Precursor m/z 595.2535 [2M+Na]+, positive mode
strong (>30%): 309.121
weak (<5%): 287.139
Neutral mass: 286.1317. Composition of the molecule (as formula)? C16H18N2O3. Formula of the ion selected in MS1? C32H36N4NaO6+. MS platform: Bruker timsTOF Pro 2. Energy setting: 20/40/60 eV combined. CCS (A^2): 243.2.
